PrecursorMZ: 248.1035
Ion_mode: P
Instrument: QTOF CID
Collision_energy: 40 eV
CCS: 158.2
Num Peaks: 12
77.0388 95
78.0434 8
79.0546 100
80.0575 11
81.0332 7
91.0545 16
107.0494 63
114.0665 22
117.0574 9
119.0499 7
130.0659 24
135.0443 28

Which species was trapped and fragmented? [M+H]+. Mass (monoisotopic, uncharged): 247.0957. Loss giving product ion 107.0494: C5H7N3O2. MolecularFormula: C12H13N3O3. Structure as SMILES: CNC(=O)Cc1noc(C2CC2c2ccco2)n1.
